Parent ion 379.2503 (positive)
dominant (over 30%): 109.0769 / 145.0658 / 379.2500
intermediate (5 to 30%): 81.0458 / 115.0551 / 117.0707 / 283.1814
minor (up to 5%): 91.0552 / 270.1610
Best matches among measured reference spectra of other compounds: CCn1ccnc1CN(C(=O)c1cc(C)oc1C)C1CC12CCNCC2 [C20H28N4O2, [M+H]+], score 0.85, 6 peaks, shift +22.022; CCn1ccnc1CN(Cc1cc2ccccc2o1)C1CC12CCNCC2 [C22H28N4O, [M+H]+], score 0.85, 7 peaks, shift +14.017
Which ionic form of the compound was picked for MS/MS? [M+H]+
Monoisotopic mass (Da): 378.2420
Candidate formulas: C20H31FN4O2 (-0.2 ppm), C23H30N4O (+2.8 ppm), C22H34O5 (+6.3 ppm); 30 CHNOPSFCl formulas within 10 ppm
Which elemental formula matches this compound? C23H30N4O
Are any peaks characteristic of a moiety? 91.0552 = benzyl/tropylium
Structural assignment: CCn1ccnc1CN(C(=O)c1ccc2c(c1)CCC2)C1CC12CCNCC2
Instrument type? Bruker timsTOF Pro 2
Energy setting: 20/40/60 eV combined
Collision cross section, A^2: 194.1
